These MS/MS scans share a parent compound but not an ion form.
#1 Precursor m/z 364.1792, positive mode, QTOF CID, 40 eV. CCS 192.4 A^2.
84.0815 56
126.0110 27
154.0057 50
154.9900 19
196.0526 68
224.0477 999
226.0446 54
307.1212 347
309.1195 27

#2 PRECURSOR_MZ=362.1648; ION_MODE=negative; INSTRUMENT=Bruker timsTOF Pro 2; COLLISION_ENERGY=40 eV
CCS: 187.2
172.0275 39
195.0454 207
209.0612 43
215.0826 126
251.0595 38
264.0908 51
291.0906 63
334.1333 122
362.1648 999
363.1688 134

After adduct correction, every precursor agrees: 363.1719 from 364.1792 as [M+H]+; 363.1721 from 362.1648 as [M-H]-.
Predicted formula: C19H26ClN3O2
Can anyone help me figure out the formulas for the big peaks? from the [M+H]+ precursor, 307.1212 C16H20ClN2O2+; 224.0477 C11H11ClNO2+; 196.0526 C10H11ClNO+; 154.0057 C7H5ClNO+; 84.0815 C5H10N+
Putative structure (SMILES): CC(C)C(=O)Nc1ccc(Cl)c(C(=O)N(CC2CCCN2)C2CC2)c1
